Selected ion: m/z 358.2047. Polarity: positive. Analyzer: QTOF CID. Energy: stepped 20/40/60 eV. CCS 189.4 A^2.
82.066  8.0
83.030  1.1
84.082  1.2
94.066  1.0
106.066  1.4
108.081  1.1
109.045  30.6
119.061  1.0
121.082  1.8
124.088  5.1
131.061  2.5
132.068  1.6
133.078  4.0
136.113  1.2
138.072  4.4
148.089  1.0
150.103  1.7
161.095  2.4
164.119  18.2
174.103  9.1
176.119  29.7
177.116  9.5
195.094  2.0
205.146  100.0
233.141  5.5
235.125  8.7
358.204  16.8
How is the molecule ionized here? [M+H]+
Q: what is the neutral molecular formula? C19H24FN5O
Detected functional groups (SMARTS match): amide, tertiary amine, benzene ring, pyrrolidine, aryl fluoride
Which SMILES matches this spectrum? CN(C)c1ccc(C2CCCN2CC(=O)NCc2ccccc2F)nn1
Proposed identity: 2-{2-[6-(dimethylamino)pyridazin-3-yl]pyrrolidin-1-yl}-N-[(2-fluorophenyl)methyl]acetamide
